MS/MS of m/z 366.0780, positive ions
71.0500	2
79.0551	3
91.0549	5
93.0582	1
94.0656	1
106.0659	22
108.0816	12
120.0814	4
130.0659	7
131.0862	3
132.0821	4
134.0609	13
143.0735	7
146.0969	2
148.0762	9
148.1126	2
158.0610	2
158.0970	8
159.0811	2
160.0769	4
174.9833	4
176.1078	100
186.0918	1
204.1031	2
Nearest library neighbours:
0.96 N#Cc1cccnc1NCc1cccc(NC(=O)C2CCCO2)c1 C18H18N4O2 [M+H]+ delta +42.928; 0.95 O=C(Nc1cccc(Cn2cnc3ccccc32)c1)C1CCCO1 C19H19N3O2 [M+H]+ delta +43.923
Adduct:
[M+H]+
If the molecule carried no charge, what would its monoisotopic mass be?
365.0698
What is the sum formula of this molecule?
C17H17Cl2N3O2
Major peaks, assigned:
176.1078 C11H14NO+; 134.0609 C8H8NO+; 106.0659 C7H8N+
What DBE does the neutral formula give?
10
Q: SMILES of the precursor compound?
O=C(Nc1cccc(CNc2ncc(Cl)cc2Cl)c1)C1CCCO1
MS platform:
Bruker timsTOF Pro 2
CE:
40 eV
CCS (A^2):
183.2
